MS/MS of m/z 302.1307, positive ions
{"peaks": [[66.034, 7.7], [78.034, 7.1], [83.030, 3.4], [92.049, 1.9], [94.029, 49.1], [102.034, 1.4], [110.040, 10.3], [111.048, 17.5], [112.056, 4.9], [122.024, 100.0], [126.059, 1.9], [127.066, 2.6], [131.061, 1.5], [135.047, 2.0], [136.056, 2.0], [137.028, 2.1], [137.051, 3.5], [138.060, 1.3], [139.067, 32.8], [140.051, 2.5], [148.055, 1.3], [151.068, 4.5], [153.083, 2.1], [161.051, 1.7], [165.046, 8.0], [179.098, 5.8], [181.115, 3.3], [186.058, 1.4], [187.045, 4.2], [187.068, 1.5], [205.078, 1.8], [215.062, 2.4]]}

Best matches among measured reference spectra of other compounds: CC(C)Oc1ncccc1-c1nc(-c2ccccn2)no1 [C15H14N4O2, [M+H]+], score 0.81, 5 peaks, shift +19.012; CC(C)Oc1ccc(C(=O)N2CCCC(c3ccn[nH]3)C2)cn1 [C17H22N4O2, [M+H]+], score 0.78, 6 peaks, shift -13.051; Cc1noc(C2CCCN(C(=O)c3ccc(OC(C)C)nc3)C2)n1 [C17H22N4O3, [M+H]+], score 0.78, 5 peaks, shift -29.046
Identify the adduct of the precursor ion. [M+H]+
So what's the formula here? C16H16FN3O2
Exercise: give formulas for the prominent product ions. 139.067 C7H8FN2+; 122.024 C6H4NO2+; 94.029 C5H4NO+
Calculate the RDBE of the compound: 10
In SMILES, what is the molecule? c1(NC(=O)c2ccc(O)nc2)cc(F)cc(N2CCCC2)c1
Can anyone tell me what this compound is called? N-[3-fluoro-5-(pyrrolidin-1-yl)phenyl]-6-hydroxypyridine-3-carboxamide
Instrument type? Bruker timsTOF Pro 2
Energy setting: 60 eV
CCS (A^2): 177.7
